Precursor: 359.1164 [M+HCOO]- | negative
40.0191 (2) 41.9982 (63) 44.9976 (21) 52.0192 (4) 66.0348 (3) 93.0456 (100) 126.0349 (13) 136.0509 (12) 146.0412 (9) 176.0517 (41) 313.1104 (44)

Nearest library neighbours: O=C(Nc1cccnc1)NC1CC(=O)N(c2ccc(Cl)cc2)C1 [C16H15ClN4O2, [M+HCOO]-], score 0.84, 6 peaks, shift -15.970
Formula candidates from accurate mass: C16H15FN4O2 (+0.9 ppm), C13H24F2O2S2 (-1.2 ppm), C13H16F2N4O3 (-2.7 ppm), C8H19FN6O4S (+3.0 ppm), C11H16ClFN8 (+3.7 ppm); 21 CHNOPSFCl formulas within 5 ppm
State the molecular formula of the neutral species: C16H15FN4O2
Which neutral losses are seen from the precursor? CH2O2 (formic acid from the adduct) to 313.1104
Fingerprint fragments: 41.9982 = cyanate
Connectivity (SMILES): c1cccc(NC(=O)NC2CC(=O)N(c3ccc(F)cc3)C2)n1
Instrument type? Orbitrap ID-X, MSn scans merged into one pseudo-MS2
Which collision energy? merged NCE 15/20/40/60
